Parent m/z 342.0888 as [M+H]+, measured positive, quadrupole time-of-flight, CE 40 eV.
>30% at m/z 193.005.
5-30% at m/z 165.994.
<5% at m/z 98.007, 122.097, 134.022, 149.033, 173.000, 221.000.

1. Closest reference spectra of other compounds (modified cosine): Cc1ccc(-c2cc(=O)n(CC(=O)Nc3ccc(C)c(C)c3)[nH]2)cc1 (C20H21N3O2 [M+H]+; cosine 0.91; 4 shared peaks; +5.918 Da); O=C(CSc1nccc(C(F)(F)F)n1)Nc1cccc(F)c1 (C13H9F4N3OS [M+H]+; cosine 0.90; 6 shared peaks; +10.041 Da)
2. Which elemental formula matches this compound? C15H14F3N3OS
3. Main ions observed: 193.005 C6H4F3N2S+
4. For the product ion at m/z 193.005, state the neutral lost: C9H11NO
5. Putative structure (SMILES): Cc1ccc(NC(=O)CSc2nccc(C(F)(F)F)n2)c(C)c1
